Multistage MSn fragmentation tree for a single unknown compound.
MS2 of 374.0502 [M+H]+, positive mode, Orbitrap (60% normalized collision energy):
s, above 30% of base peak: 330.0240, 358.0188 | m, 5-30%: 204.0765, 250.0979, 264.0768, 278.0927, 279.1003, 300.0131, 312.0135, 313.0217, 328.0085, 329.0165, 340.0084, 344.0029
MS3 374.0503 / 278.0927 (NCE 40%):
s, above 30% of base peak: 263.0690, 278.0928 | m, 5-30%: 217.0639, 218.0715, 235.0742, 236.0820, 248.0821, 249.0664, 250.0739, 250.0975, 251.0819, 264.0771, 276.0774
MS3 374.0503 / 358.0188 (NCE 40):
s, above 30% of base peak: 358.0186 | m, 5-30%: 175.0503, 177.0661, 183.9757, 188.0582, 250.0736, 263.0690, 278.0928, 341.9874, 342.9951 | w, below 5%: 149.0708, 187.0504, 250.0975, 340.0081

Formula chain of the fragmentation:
C17H17BrN3O2+, minus CH5Br gives C16H12N3O2+
C17H17BrN3O2+, minus CH4 gives C16H13BrN3O2+
Formula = C17H16BrN3O2
Smiles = c12cc(OC)c(OC)cc1c(N(C)c1cccc(Br)c1)ncn2
Name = EBE-A22
